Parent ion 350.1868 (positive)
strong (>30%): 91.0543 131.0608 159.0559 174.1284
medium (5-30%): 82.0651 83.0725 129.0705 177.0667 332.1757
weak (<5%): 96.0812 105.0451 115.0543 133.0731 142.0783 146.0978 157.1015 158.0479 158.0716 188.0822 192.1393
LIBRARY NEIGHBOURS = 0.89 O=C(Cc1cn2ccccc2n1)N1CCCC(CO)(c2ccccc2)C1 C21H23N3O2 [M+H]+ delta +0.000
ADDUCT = [M+H]+
CANDIDATE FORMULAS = C12H25FN7O2P (+1.1 ppm), C21H23N3O2 (+1.4 ppm), C20H28ClNO2 (-3.8 ppm), C13H27F4N3OS (-4.5 ppm), C18H24F5N (-9.6 ppm); 39 CHNOPSFCl formulas within 10 ppm
FORMULA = C21H23N3O2
DIAGNOSTIC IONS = 91.0543 = benzyl/tropylium
SMILES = O=C(Cc1cn2ccccc2n1)N1CCCC1(CO)Cc1ccccc1
INSTRUMENT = Bruker timsTOF Pro 2
COLLISION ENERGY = 40 eV
CCS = 184.8
